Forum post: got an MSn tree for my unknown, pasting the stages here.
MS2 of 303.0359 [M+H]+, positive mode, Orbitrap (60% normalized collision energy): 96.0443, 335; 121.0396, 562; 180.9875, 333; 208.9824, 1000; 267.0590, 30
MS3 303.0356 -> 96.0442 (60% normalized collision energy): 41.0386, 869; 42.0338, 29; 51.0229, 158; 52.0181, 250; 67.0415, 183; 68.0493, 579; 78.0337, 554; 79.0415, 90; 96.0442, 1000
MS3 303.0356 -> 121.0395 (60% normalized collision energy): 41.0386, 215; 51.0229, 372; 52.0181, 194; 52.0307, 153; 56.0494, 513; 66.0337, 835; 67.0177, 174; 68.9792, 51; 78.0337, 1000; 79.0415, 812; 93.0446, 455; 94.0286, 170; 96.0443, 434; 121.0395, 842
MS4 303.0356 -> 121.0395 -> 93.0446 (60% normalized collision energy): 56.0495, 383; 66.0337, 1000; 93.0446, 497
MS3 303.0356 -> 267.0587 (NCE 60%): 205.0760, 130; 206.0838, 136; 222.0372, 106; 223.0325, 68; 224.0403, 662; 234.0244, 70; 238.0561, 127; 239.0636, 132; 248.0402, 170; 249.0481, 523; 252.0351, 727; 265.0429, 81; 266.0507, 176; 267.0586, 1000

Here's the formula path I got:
C15H12ClN2OS+ -(C9H7ClS)-> C6H5N2O+ -(CO)-> C5H5N2+
C15H12ClN2OS+ -(ClH)-> C15H11N2OS+
{"formula": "C15H11ClN2OS", "smiles": "Cc1ccc2c(Cl)c(C(=O)Nc3cccnc3)sc2c1"}
